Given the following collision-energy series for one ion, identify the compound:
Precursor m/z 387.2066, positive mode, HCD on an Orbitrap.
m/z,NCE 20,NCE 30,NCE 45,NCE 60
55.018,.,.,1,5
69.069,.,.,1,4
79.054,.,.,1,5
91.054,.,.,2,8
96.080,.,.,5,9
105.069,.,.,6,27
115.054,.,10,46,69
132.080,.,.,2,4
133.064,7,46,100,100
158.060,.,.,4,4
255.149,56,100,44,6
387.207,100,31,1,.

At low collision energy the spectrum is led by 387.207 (C25H27N2O2+); at high energy, 133.064 (C9H9O+) takes over.
How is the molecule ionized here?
[M+H]+
What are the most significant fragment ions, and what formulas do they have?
255.149 C16H19N2O+; 133.064 C9H9O+; 115.054 C9H7+; 105.069 C8H9+
Provide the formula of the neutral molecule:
C25H26N2O2
Structure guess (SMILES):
c1ccc2c(c1)C1N=C(C(CC)(CC)C3=NC4c5ccccc5CC4O3)OC1C2
